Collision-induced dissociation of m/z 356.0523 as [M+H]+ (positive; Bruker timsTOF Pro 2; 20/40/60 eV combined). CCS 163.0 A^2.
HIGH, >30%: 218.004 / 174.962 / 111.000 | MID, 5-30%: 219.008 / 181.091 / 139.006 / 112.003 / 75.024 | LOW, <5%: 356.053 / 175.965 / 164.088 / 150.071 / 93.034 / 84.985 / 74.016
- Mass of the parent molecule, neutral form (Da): 355.0445
- Composition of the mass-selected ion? C16H16ClFNO3S+
- For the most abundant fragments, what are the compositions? 150.071 C9H9FN+, 111.000 C6H4Cl+
- What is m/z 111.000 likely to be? C6H4Cl+
- Fragment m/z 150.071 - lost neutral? C7H7ClO3S
- What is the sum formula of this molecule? C16H15ClFNO3S
- Hydrogen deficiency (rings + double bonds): 9
- Predicted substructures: sulfonamide, benzene ring, morpholine, aryl fluoride, aryl chloride
- Structure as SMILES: C1(c2cccc(F)c2)COCCN1S(=O)(=O)c1ccccc1Cl
